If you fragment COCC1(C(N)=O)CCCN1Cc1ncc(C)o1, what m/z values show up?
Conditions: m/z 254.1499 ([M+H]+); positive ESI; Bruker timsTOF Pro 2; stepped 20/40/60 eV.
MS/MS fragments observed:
82.066:18[C5H8N+] 96.045:21[C5H6NO+] 98.061:15[C5H8NO+] 113.084:11[C6H11NO+] 114.092:100[C6H12NO+] 171.113:34[C8H15N2O2+] 177.103:16[C10H13N2O+] 209.129:94[C11H17N2O2+]
Ion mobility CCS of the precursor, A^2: 153.7
